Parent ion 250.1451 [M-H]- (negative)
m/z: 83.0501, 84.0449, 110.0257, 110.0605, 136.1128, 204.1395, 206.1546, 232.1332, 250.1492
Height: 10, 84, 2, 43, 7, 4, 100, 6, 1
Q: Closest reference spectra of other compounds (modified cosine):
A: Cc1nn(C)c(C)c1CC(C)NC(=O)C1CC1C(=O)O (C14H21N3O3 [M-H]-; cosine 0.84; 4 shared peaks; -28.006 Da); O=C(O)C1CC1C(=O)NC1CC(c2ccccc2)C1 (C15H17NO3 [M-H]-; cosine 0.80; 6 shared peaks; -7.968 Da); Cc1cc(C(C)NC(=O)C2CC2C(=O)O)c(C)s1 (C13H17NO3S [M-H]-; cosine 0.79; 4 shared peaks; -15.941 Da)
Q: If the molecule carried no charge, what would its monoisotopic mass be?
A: 251.1521
Q: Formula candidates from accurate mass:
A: C14H21NO3 (+0.9 ppm), C9H22ClN5O (+4.3 ppm), C7H18FN7O2 (+7.1 ppm), C12H18FN5 (-8.9 ppm); 8 CHNOPSFCl formulas within 10 ppm
Q: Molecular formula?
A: C14H21NO3
Q: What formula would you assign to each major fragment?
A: 206.1546 C13H20NO-, 136.1128 C9H14N-, 110.0605 C6H8NO-, 84.0449 C4H6NO-, 83.0501 C5H7O-
Q: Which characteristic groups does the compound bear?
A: carboxylic acid, amide
Q: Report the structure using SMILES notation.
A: O=C(O)C1CC1C(=O)NC1CCCC(C2CC2)C1
Q: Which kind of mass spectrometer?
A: Bruker timsTOF Pro 2
Q: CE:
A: 40 eV
Q: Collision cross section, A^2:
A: 162.1
